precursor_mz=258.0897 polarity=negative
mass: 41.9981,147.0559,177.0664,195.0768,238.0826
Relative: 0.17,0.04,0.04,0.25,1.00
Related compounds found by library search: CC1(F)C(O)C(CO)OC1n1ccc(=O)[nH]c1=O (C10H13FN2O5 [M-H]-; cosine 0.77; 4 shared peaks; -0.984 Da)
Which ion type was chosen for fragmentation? [M-H]-
Elemental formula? C10H14FN3O4
Report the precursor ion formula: C10H13FN3O4-
What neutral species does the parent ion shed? FH (hydrogen fluoride) to 238.0826
IHD? 5
Which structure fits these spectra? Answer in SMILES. CC1(F)C(O)C(CO)OC1n1ccc(N)nc1=O
Instrument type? Orbitrap ID-X
Collision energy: NCE 15
